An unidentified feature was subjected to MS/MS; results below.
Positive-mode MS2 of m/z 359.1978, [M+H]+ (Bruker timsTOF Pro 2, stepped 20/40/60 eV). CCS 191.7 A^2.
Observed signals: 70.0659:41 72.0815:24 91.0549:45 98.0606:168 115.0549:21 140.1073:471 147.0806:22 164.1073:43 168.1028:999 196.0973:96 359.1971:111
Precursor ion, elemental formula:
C20H27N2O4+
Any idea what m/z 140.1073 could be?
C8H14NO+
Identify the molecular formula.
C20H26N2O4
In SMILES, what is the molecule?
COc1cccc(C2(NC(=O)C3CCC(C(=O)N4CCCC4)O3)CC2)c1
